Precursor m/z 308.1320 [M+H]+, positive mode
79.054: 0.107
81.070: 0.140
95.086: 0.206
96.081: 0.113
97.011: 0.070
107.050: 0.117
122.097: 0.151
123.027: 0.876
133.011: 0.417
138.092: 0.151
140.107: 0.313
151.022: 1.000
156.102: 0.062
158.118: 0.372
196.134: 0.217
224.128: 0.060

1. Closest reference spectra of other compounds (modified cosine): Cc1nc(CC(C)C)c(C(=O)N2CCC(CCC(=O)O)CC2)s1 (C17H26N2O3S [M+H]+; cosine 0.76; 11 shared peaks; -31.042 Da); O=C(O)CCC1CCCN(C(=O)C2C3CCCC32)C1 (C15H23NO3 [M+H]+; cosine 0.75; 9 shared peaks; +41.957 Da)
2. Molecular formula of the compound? C16H21NO3S
3. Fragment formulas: 158.118 C8H16NO2+; 151.022 C8H7OS+; 140.107 C8H14NO+; 133.011 C8H5S+; 123.027 C7H7S+
4. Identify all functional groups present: carboxylic acid; amide; piperidine; thiophene
5. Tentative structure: O=C(O)CCC1CCN(C(=O)C2CC2c2ccsc2)CC1
6. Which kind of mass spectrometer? Bruker timsTOF Pro 2
7. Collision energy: 40 eV
8. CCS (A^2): 175.9
